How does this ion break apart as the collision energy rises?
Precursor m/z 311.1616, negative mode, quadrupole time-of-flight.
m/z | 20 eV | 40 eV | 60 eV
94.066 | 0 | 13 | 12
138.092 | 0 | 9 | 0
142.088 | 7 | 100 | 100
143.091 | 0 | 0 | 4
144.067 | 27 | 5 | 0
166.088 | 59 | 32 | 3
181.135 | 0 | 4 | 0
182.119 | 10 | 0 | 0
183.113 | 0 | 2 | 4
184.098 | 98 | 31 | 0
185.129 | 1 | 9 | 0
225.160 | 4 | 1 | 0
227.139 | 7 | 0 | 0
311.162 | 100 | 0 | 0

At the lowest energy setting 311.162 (C15H23N2O5-) is the base peak; at the highest, 142.088 (C7H12NO2-) is.
- Precursor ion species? [M-H]-
- Formula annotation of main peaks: 184.098 C9H14NO3-, 166.088 C9H12NO2-, 144.067 C6H10NO3-, 142.088 C7H12NO2-, 94.066 C6H8N-
- What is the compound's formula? C15H24N2O5
- Give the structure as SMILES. C1COC(CC(=O)O)CN1C(=O)C(NC(C)=O)C1CCCC1
